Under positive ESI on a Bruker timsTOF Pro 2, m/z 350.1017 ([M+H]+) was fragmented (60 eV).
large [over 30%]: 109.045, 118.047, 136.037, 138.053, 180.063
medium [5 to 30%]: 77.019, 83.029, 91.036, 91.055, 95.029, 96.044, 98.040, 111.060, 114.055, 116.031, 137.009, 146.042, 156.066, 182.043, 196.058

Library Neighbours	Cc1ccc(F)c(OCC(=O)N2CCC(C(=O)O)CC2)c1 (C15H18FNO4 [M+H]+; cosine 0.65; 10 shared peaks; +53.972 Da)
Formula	C15H15F4NO4
Fragments	180.063 C7H9F3NO+, 138.053 C5H7F3N+, 136.037 C5H5F3N+, 118.047 C5H6F2N+, 109.045 C4H7F2O+
Smiles	O=C(COc1cc(C)ccc1F)N1CCC(C(=O)O)(C(F)(F)F)C1
